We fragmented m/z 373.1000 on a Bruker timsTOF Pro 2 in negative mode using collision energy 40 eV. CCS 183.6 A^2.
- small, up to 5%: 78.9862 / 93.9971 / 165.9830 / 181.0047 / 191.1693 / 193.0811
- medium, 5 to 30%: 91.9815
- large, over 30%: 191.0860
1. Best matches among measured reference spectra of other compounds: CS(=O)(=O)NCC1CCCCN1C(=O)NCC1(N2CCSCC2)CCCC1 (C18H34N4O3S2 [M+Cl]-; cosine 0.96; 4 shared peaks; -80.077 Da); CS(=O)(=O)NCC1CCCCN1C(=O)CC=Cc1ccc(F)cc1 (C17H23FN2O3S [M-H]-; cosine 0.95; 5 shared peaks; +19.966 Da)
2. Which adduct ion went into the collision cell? [M-H]-
3. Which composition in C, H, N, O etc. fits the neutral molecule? C16H23ClN2O4S
4. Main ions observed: 191.0860 C7H15N2O2S-; 91.9815 CH2NO2S-; 78.9862 CH3O2S-
5. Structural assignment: COc1ccc(Cl)cc1CC(=O)N1CCCCC1CNS(C)(=O)=O
